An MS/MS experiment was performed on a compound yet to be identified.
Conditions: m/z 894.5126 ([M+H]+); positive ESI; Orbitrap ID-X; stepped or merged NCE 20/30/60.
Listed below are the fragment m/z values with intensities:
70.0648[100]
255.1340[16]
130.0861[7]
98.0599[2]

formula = C50H67N7O8
smiles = COC(=O)NC(C(=O)N1CCCC1C(=O)Nc1ccc(C2CCC(c3ccc(NC(=O)C4CCCN4C(=O)C(NC(=O)OC)C(C)C)cc3)N2c2ccc(C(C)(C)C)cc2)cc1)C(C)C
name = Ombitasvir
